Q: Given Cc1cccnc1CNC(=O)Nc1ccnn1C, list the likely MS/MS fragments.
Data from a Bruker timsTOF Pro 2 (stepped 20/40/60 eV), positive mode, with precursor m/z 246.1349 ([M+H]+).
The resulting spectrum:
#m/e RelativeIntensity Ion
77.0377 0.11 C6H5+
79.0531 0.09
96.0570 0.02 C4H6N3+
106.0648 1.00 C7H8N+
108.0793 0.04 C7H10N+
123.0917 0.42 C7H11N2+
124.0511 0.46 C5H6N3O+
141.0700 0.05
149.0705 0.15 C8H9N2O+
CCS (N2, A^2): 156.6
